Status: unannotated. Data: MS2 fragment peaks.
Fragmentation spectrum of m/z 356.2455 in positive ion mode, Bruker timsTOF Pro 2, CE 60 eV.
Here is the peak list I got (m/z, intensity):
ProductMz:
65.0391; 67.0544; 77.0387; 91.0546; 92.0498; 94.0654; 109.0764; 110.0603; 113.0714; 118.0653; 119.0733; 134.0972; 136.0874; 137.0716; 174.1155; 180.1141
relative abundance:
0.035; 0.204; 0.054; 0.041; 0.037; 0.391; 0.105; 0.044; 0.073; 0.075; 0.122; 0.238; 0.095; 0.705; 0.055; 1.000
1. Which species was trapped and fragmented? [M+H]+
2. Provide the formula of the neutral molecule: C20H29N5O
3. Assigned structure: Cc1cccc(N2CCN(CCNC(=O)N3CCC(C#N)CC3)CC2)c1
